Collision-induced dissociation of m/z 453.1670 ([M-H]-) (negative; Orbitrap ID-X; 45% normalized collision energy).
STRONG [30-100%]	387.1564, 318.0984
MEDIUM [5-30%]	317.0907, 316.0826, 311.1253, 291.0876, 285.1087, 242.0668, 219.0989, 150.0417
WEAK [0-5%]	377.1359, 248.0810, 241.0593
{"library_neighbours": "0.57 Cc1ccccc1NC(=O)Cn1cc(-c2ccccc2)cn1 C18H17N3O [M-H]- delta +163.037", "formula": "C25H22N6O3", "precursor_ion": "C25H21N6O3-", "fragments": "387.1564 C21H19N6O2-; 318.0984 C17H12N5O2-; 316.0826 C17H10N5O2-", "groups": "amide, benzene ring, pyrrolidine, imidazole, pyrimidine, alkyne", "name": "Tirabrutinib", "smiles": "CC#CC(=O)N1CCC(n2c(=O)n(-c3ccc(Oc4ccccc4)cc3)c3c(N)ncnc32)C1"}
